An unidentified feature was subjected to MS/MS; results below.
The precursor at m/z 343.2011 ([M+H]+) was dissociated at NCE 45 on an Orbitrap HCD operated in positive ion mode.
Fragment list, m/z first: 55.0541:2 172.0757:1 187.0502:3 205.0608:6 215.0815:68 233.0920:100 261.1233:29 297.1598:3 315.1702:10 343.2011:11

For [M+H]+ the neutral molecule weighs 343.2011 - 1.0073 = 342.1938.
A 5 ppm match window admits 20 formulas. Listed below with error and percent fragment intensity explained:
C10H24F2N8O3 -0.3 ppm, 95%
C18H28F2N2S -0.9 ppm, 66%
C20H26N2O3 -1.5 ppm, 100%
C11H28FN6O3P -1.8 ppm, 97%
C12H28ClFN6O2 -2.4 ppm, 68%
Scoring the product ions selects C20H26N2O3 (mass error -1.5 ppm, RDBE 9).
So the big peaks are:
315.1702 C18H23N2O3+, loss of ethylene (C2H4)
297.1598 C18H21N2O2+, loss of ethanol (C2H6O)
261.1233 C14H17N2O3+, loss of C6H10
233.0920 C12H13N2O3+, loss of C8H14
215.0815 C12H11N2O2+, loss of C8H16O
Everything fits O(CC)C(=O)c1cnc2ccc(OCC)cc2c1NC1CCCCC1, a C20H26N2O3 molecule.
